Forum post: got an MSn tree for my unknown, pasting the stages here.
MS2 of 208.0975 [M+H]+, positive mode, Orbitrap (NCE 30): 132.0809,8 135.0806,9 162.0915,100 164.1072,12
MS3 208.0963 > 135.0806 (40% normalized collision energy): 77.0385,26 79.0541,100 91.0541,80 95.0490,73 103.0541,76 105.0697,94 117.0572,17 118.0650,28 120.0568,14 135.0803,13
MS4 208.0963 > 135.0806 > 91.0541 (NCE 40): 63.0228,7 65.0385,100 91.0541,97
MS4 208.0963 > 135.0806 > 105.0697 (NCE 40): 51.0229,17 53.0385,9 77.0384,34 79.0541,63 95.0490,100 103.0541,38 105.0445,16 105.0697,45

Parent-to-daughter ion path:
C11H14NO3+ -(C2H3NO2)-> C9H11O+ -(C2H4O)-> C7H7+
C11H14NO3+ -(C2H3NO2)-> C9H11O+ -(CH2O)-> C8H9+
Question: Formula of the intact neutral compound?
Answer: C11H13NO3
Question: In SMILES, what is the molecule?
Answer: COc1cccc2c1CCNC2C(=O)O
